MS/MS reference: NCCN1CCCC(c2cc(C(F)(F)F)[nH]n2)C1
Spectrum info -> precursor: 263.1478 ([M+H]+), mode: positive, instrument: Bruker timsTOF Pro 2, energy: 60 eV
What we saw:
+++ [>30%]: 149.033 [C5H4F3N2+],101.020,75.004,127.036,155.041 [C7H5F2N2+]. ++ [5-30%]: 183.073 [C9H9F2N2+],77.039 [C6H5+],91.055 [C7H7+],96.081 [C6H10N+],169.058 [C8H7F2N2+],95.029,143.042 [C6H5F2N2+],109.046,140.044,115.054,167.042 [C8H5F2N2+].
